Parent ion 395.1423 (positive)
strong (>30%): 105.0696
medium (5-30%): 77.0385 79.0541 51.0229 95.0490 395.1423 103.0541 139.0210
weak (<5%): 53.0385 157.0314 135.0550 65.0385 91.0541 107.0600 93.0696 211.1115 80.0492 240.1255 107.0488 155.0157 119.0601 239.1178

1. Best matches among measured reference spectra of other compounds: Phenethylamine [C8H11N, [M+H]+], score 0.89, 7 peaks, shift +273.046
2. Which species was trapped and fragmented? [M+H]+
3. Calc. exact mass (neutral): 394.1351
4. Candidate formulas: C22H22N2O3S (-0.2 ppm), C16H27ClF4O2S (-1.6 ppm), C13H22N4O10 (+3.6 ppm), C17H17F3N6O2 (-3.8 ppm), C11H24F2N4O7S (+4.2 ppm); 74 CHNOPSFCl formulas within 5 ppm
5. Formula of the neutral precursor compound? C22H22N2O3S
6. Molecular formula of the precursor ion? C22H23N2O3S+
7. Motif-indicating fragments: 91.0541 = benzyl/tropylium, 77.0385 = phenyl
8. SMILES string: Cc1ccc(COc2cccc(C=NNS(=O)(=O)c3ccc(C)cc3)c2)cc1
9. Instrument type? Orbitrap ID-X, MSn scans merged into one pseudo-MS2
10. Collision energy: stepped or merged NCE 20/30/40/60
